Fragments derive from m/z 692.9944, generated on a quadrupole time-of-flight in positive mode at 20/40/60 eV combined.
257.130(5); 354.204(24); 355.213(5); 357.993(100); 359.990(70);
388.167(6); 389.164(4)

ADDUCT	[2M+Na]+
NEUTRAL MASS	335.0018
FORMULA	C12H10BrN5O2
